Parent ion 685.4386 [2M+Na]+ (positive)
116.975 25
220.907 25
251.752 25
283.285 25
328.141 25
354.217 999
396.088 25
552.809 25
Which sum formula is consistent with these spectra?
C19H29N3O2
Instrument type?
Bruker timsTOF Pro 2
CE:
20 eV
Collision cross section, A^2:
261.3
